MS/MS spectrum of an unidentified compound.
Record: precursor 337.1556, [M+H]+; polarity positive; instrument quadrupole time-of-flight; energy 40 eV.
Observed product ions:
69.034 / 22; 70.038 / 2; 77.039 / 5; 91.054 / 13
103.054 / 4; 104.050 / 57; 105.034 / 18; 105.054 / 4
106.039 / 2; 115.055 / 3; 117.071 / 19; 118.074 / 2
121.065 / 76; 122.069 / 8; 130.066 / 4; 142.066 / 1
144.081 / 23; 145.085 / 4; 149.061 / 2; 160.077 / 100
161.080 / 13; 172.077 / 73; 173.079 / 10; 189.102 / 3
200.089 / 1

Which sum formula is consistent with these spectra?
C20H20N2O3
Structural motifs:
amide, methoxy, benzene ring
Structure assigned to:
2-(3-methoxyphenyl)-N-[2-(2-phenyl-1,3-oxazol-4-yl)ethyl]acetamide
2D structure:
COc1cccc(CC(=O)NCCc2coc(-c3ccccc3)n2)c1
